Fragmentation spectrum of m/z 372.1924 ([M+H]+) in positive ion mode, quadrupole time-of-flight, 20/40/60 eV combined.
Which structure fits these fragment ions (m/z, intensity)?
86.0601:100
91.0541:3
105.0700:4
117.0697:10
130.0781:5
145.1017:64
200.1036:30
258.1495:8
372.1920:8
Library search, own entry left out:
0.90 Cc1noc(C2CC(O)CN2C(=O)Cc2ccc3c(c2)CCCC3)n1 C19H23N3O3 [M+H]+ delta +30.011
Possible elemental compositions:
C20H25N3O4 (+1.7 ppm), C21H21N7 (-1.9 ppm), C10H26FN9O3S (-3.3 ppm), C14H34N3O2PS2 (+5.7 ppm), C25H25NO2 (-9.2 ppm); 61 CHNOPSFCl formulas within 10 ppm
Give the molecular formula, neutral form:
C20H25N3O4
Fragment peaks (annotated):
200.1036 C8H14N3O3+; 145.1017 C11H13+; 86.0601 C4H8NO+
Peaks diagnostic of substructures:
91.0541 = benzyl/tropylium
Note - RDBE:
10
Substructure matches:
amide, methoxy, benzene ring, morpholine
Molecular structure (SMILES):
COCc1nc(C2COCCN2C(=O)Cc2ccc3c(c2)CCCC3)no1
What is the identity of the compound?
1-{3-[5-(methoxymethyl)-1,2,4-oxadiazol-3-yl]morpholin-4-yl}-2-(5,6,7,8-tetrahydronaphthalen-2-yl)ethan-1-one
